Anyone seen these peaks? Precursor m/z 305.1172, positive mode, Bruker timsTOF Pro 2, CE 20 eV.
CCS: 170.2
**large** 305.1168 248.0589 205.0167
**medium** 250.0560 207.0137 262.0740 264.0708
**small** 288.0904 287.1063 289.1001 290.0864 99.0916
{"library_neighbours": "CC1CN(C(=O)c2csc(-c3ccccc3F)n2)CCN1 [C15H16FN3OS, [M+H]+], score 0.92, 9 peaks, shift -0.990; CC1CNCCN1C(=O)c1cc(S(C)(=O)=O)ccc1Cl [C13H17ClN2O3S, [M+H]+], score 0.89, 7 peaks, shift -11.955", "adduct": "[M+H]+", "formula": "C15H17ClN4O", "smiles": "CC1CNCCN1C(=O)c1ccn(-c2ccccc2Cl)n1", "name": "1-[1-(2-chlorophenyl)-1H-pyrazole-3-carbonyl]-2-methylpiperazine"}
